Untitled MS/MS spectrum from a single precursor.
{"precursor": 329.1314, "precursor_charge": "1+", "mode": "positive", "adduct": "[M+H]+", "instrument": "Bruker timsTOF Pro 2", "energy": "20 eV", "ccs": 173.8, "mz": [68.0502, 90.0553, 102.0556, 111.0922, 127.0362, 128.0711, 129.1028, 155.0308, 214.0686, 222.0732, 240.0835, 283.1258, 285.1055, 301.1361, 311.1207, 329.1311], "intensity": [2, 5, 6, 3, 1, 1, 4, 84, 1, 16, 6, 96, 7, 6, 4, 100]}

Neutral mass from [M+H]+: 329.1314 - 1.0073 = 328.1241 Da.
Taking C15H18F2N2O4 from the 58 candidates at 10 ppm (+2.0 ppm error, RDBE 7).
Which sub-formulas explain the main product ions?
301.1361 C14H19F2N2O3+, loss of carbon monoxide (CO)
285.1055 C13H15F2N2O3+, loss of C2H4O
283.1258 C14H17F2N2O2+, loss of formic acid (or H2O + CO) (CH2O2)
240.0835 C12H12F2NO2+, loss of C3H7NO2
222.0732 C12H10F2NO+, loss of C3H9NO3
155.0308 C8H5F2O+, loss of C7H14N2O3
102.0556 C4H8NO2+, loss of C11H11F2NO2
Our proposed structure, Cc1cc(F)c(C(=O)N2CC(O)C(N(C)CC(=O)O)C2)cc1F, matches the formula C15H18F2N2O4.
